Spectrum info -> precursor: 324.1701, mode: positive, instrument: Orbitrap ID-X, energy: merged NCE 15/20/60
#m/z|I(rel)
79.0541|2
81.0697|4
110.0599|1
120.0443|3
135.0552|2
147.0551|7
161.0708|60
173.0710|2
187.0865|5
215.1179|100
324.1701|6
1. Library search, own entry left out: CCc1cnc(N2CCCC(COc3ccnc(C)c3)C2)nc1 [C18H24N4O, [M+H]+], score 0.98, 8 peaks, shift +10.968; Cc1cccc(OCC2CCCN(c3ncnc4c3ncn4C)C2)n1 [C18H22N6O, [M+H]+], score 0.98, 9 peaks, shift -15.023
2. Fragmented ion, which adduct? [M+H]+
3. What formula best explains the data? C19H21N3O2
4. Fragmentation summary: 215.1179 C13H15N2O+; 161.0708 C9H9N2O+; 147.0551 C8H7N2O+
5. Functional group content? benzene ring; pyridine; piperidine
6. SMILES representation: Cc1cc(OCC2CCCN(c3nc4ccccc4o3)C2)ccn1
